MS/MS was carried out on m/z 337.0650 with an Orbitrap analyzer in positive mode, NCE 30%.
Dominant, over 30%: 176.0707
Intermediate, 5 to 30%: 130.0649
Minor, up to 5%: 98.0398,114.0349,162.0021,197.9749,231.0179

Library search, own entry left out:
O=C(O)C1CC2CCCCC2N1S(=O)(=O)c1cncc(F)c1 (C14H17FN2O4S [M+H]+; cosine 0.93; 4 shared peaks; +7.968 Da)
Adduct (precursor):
[M+H]+
Which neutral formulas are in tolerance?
C15H13FN2O4S (-0.8 ppm), C10H22ClO6PS (+4.2 ppm), C13H19Cl2N2O2P (+4.8 ppm); 60 CHNOPSFCl formulas within 5 ppm
Which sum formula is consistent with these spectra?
C15H13FN2O4S
Compound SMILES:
O=C(O)C1Cc2ccccc2CN1S(=O)(=O)c1cncc(F)c1
